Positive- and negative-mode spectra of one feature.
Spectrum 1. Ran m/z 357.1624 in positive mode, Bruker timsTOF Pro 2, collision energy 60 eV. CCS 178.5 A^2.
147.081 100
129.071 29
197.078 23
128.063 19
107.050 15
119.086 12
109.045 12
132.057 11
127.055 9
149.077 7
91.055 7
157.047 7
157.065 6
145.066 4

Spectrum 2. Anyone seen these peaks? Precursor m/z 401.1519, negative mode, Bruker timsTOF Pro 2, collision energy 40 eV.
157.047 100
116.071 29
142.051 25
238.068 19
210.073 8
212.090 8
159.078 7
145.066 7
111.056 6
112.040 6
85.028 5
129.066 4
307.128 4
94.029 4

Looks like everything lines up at 356.1551 from 357.1624 as [M+H]+, 356.1537 from 401.1519 as [M+HCOO]- neutral.
Formula: C17H22F2N2O4
Fragments: from the [M+H]+ precursor, 197.078 C11H11F2O+, 132.057 C9H8O+, 128.063 C10H8+, 107.050 C7H7O+, 91.055 C7H7+
Smiles: O=C(NCC1(CO)COC1)NC1CCCc2cc(OC(F)F)ccc21
